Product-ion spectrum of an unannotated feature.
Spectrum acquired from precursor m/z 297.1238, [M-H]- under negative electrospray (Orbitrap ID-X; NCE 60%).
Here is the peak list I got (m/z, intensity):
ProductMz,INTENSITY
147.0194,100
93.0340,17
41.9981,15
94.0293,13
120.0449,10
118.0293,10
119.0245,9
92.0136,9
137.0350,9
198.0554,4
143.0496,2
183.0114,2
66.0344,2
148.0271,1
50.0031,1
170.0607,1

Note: [M-H]- assumed; M = 297.1238 + 1.0073 = 298.1311 Da.
Filtering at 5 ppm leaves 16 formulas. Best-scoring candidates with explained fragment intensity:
C12H19ClN6O +0.6 ppm, 45%
C11H19N6O2P +1.2 ppm, 99%
C17H18N2O3 -2.2 ppm, 99%
C10H15FN8O2 +2.9 ppm, 98%
C10H18N8OS -4.5 ppm, 43%
Equal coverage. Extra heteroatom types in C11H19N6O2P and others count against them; C17H18N2O3 stands (-2.2 ppm, RDBE 10).
Peak-by-peak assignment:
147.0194 C7H3N2O2-, loss of C10H14O
137.0350 C6H5N2O2-, loss of C11H12O
120.0449 C7H6NO-, loss of C10H11NO2
119.0245 C6H3N2O-, loss of C11H14O2
118.0293 C7H4NO-, loss of C10H13NO2
94.0293 C5H4NO-, loss of C12H13NO2
93.0340 C6H5O-, loss of C11H12N2O2
92.0136 C5H2NO-, loss of C12H15NO2
41.9981 CNO-, loss of C16H17NO2; cyanate
For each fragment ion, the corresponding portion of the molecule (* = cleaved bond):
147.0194 *C(*)NC(=O)c1cc[nH]c(=O)c1
137.0350 *NC(=O)c1cc[nH]c(=O)c1
94.0293 *c1cc[nH]c(=O)c1
93.0340 *Oc1ccccc1*
Confirmed: CC1(C)CC(NC(=O)c2cc[nH]c(=O)c2)c2ccccc2O1 (C17H18N2O3).
